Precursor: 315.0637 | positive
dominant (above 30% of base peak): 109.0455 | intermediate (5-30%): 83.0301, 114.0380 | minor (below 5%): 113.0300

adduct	[M+H]+
candidate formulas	C13H15FN2O2S2 (+1.7 ppm), C12H14N2O6S (-2.7 ppm), C13H12F2N2O3S (+8.8 ppm); 78 CHNOPSFCl formulas within 10 ppm
formula	C13H15FN2O2S2
fragments	109.0455 C7H6F+
diagnostic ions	109.0455 = fluorobenzyl
groups	sulfonamide, benzene ring, thiazole, aryl fluoride
smiles	Cc1cnc(CCNS(=O)(=O)Cc2cccc(F)c2)s1
name	1-(3-fluorophenyl)-N-[2-(5-methyl-1,3-thiazol-2-yl)ethyl]methanesulfonamide
instrument	Bruker timsTOF Pro 2
collision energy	40 eV
ccs	167.2
